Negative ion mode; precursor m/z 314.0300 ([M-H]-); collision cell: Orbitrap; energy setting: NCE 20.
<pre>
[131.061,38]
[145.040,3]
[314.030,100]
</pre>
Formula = C15H14BrN3
Fragments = 131.061 C8H7N2-
Smiles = c1cc(Br)ccc1CNCc1nc2ccccc2[nH]1
Name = 1H-benzimidazol-2-yl-N-(4-bromobenzyl)methanamine
